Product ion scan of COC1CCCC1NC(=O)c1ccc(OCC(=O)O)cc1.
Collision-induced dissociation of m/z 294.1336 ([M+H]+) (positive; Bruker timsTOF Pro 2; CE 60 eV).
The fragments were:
m/z  Intensity  Annotation
65.039  7  C5H5+
67.054  2  C5H7+
75.023  2  C6H3+
77.039  12  C6H5+
81.033  4  C5H5O+
92.026  7  C6H4O+
93.034  38  C6H5O+
109.028  4  C6H5O2+
121.029  100  C7H5O2+
179.034  8  C9H7O4+
Collision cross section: 170.8
